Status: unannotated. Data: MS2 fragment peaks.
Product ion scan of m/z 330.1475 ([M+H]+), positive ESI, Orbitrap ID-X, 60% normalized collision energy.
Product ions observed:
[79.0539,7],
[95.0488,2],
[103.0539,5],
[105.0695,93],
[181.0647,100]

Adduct [M+H]+ -> M = 330.1475 - 1.0073 = 329.1402 Da
Accurate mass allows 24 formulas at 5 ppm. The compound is C22H19NO2 (-4.1 ppm, 14 rings plus double bonds).
Identify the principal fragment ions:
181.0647 C13H9O+, loss of C9H11NO
105.0695 C8H9+, loss of C14H11NO2
103.0539 C8H7+, loss of C14H13NO2
79.0539 C6H7+, loss of C16H13NO2
Possible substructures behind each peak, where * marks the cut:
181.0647 *C1c2ccccc2Oc2ccccc21
105.0695 *C(C)c1ccccc1
103.0539 *C(C)c1ccccc1
79.0539 *c1ccccc1
The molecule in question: N-(1-phenylethyl)-9H-xanthene-9-carboxamide (C22H19NO2), SMILES CC(NC(=O)C1c2ccccc2Oc2ccccc21)c1ccccc1.
